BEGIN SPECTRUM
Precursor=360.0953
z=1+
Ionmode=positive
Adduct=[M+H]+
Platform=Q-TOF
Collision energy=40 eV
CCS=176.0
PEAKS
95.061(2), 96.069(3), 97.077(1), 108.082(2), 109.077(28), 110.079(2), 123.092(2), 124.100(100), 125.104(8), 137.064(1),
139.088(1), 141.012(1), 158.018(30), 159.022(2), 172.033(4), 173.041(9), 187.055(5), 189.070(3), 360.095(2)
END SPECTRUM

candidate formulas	C15H19ClFN3O2S (+2.7 ppm), C14H19FN3O3PS (+3.2 ppm), C18H18ClN3OS (+5.9 ppm), C10H11F2N9O4 (-6.1 ppm), C14H8F3N9 (+7.1 ppm); 106 CHNOPSFCl formulas within 10 ppm
formula	C15H19ClFN3O2S
smiles	c1(S(=O)(=O)N(CC)c2ccc(Cl)cc2F)c(C)nn(CC)c1C
name	N-(4-chloro-2-fluorophenyl)-N,1-diethyl-3,5-dimethyl-1H-pyrazole-4-sulfonamide
